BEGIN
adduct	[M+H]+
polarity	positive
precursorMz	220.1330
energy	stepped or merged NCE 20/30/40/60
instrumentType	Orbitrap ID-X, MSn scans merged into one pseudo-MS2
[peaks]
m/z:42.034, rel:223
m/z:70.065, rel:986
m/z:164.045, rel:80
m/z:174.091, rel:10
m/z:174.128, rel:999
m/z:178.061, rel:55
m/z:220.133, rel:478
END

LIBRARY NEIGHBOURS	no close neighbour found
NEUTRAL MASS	219.1259
FORMULA	C13H17NO2
FRAGMENTS	174.128 C12H16N+, 70.065 C4H8N+, 42.034 C2H4N+
SMILES	CN1CCC(c2ccccc2)CC1C(=O)O
NAME	1-Methyl-4-phenylpiperidine-2-carboxylic acid
